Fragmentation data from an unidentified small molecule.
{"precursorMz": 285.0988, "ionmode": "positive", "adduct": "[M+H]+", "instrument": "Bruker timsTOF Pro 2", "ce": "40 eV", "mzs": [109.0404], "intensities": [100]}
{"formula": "C14H12N4O3", "smiles": "c1(-c2nc(-c3cccc(C(=O)OC)c3)no2)cc(C)[nH]n1"}
